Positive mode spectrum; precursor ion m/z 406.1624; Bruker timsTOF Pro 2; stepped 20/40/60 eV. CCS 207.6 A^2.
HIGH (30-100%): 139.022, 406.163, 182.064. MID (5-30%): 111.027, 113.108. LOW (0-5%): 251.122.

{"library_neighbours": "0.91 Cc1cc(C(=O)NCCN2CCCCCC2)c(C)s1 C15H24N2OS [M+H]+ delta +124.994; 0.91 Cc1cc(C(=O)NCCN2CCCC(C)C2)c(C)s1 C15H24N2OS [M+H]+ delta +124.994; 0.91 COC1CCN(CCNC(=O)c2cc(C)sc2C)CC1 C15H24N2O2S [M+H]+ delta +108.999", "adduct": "[M+H]+", "formula": "C20H27N3O2S2", "fragments": "182.064 C9H12NOS+, 139.022 C7H7OS+, 111.027 C6H7S+", "smiles": "Cc1scc(C(=O)NCCN2CCN(C(=O)c3csc(C)c3C)CC2)c1C"}
